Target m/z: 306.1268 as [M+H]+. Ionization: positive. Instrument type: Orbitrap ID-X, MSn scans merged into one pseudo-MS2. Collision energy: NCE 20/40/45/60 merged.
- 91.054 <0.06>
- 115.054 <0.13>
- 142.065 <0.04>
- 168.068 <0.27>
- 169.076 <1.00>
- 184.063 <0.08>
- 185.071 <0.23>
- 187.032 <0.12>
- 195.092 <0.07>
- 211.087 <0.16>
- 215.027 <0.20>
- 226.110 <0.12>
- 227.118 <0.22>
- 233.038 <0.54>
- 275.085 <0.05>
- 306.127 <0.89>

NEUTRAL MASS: 305.1198
CANDIDATE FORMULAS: C15H19N3O2S (-0.9 ppm), C12H23ClF3NS (+1.1 ppm), C10H22F2NO5P (-2.8 ppm), C8H16FN9OS (+4.2 ppm); 22 CHNOPSFCl formulas within 5 ppm
FORMULA: C15H19N3O2S
DIAGNOSTIC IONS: 91.054 = benzyl/tropylium
CLASS: Pyridines and derivatives / Pyridinesulfonamides
SMILES: CNS(=O)(=O)c1cccnc1Nc1cccc(C(C)C)c1
